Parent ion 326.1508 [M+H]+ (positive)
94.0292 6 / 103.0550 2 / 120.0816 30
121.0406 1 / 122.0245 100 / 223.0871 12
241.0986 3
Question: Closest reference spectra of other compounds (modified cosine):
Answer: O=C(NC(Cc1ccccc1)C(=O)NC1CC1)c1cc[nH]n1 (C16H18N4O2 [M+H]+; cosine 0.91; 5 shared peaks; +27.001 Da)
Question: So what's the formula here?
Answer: C18H19N3O3
Question: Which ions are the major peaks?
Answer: 223.0871 C14H11N2O+; 122.0245 C6H4NO2+; 120.0816 C8H10N+
Question: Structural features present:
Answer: amide, benzene ring, pyridine
Question: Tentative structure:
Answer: O=C(NC(Cc1ccccc1)C(=O)NC1CC1)c1cccnc1O
Question: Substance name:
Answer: N-cyclopropyl-2-[(2-hydroxypyridin-3-yl)formamido]-3-phenylpropanamide
Question: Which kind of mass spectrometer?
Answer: Bruker timsTOF Pro 2
Question: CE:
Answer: 40 eV
Question: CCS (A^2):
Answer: 175.3
